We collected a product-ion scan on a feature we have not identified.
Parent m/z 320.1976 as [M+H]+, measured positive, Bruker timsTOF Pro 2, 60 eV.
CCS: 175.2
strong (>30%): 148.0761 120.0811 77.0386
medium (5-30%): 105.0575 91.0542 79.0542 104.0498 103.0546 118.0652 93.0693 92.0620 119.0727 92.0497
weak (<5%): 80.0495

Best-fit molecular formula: C17H25N3O3. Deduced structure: COCCN1CCCN(C(=O)c2ccc(N(C)C)cc2)CC1=O.
